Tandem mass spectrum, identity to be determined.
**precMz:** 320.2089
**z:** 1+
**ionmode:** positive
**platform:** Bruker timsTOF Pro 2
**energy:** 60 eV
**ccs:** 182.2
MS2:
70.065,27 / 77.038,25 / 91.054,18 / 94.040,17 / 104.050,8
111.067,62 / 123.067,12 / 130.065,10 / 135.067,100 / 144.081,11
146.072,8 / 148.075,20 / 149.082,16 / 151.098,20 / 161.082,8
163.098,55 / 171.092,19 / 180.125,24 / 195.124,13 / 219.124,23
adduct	[M+H]+
neutral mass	319.2008
precursor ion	C16H26N5O2+
diagnostic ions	70.065 = pyrrolinium (proline/pyrrolidine immonium)
formula	C16H25N5O2
groups	amide, aniline nitrogen, pyrrolidine, pyrimidine
smiles	CCC(=O)N1CCC(Nc2nccc(NC3CCCOC3)n2)C1
